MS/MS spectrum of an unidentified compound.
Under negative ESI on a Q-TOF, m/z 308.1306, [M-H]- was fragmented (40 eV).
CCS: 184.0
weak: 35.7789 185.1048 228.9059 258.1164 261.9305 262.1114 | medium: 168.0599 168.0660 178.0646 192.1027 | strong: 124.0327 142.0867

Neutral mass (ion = [M-H]-): 308.1306 + 1.0073 = 309.1379 Da.
formula_candidates=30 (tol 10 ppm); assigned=C16H20FNO4; error=+0.8 ppm; rdbe=7
Fragment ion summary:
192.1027 C11H14NO2-, loss of C5H5FO2
168.0660 C8H10NO3-, loss of C8H9FO
168.0599 C9H9FO2-, loss of C7H10NO2
142.0867 C7H12NO2-, loss of C9H7FO2
124.0327 C7H5FO-, loss of C9H14NO3
Bond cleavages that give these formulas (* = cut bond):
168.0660 *C(=O)NC1CCC(C(=O)O)CC1
168.0599 *C(=O)Cc1ccc(OC)c(F)c1
142.0867 *NC1CCC(C(=O)O)CC1
124.0327 *c1ccc(OC)c(F)c1
Spectrum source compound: C1(NC(=O)Cc2ccc(OC)c(F)c2)CCC(C(=O)O)CC1, C16H20FNO4.
